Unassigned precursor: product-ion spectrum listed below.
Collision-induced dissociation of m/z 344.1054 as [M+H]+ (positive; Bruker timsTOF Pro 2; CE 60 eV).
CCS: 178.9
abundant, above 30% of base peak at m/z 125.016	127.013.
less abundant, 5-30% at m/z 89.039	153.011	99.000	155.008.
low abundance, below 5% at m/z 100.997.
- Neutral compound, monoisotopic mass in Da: 343.0975
- Molecular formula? C19H18ClNO3
- Structure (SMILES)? c1ccccc1C1CN(C(=O)c2cccc(Cl)c2C)CC1C(=O)O
